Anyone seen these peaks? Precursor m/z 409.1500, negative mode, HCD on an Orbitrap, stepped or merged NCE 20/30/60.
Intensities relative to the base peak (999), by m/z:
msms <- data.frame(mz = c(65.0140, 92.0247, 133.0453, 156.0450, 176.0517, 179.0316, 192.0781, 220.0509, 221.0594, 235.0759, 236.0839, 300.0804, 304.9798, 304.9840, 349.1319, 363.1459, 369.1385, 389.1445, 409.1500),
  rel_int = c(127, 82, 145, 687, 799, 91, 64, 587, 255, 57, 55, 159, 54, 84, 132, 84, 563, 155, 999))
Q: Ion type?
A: [M-H]-
Q: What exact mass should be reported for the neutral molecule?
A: 410.1566
Q: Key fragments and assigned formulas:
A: 389.1445 C19H19F2N4O3-, 369.1385 C19H18FN4O3-, 363.1459 C18H18F3N4O-, 349.1319 C19H17N4O3-, 192.0781 C9H10N3O2-, 179.0316 C10H5F2O-, 176.0517 C10H7FNO-
Q: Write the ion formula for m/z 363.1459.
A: C18H18F3N4O-
Q: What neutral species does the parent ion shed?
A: FH (hydrogen fluoride) to 389.1445
Q: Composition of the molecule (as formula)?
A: C19H21F3N4O3
Q: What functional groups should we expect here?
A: amide; benzene ring; morpholine; pyrazole; trifluoromethyl
Q: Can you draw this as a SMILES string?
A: O=C(Nc1ccn(CC(=O)N2CCOCC2)n1)c1ccccc1CCC(F)(F)F
